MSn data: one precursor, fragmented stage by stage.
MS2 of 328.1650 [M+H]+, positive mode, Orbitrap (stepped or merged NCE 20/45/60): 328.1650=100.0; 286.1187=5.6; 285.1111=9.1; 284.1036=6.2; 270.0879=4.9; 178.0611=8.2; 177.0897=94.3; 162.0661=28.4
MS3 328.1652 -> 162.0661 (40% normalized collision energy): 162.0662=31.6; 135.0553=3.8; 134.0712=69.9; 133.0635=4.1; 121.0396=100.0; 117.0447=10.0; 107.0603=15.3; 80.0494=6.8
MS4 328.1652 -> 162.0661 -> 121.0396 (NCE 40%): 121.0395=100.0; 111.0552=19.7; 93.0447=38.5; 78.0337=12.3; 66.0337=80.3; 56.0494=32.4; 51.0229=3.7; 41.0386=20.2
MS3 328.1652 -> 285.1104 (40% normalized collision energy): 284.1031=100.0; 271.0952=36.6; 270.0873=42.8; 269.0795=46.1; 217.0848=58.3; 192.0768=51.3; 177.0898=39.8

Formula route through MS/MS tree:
C18H22N3O3+ -(C10H14O2)-> C8H8N3O+ -(C2H3N)-> C6H5N2O+
C18H22N3O3+ -(C3H7)-> C15H15N3O3+
{"formula": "C18H21N3O3", "smiles": "CCCOc1cccc(Oc2cc3c(cc2N)n(C)c(=O)n3C)c1"}
